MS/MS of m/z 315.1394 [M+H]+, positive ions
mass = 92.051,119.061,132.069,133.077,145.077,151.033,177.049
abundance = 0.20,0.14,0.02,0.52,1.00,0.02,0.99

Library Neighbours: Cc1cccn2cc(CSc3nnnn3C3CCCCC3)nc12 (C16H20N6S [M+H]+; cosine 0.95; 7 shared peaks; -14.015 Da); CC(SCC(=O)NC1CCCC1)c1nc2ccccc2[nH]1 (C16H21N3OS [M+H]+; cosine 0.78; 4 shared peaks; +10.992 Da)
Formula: C15H18N6S
Fragments: 177.049 C9H9N2S+; 145.077 C9H9N2+; 133.077 C8H9N2+; 119.061 C7H7N2+
Rdbe: 10
Smiles: Cc1cccn2cc(CSc3nnnn3C3CCCC3)nc12
Instrument: Bruker timsTOF Pro 2
Collision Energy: 40 eV
Ccs: 174.3
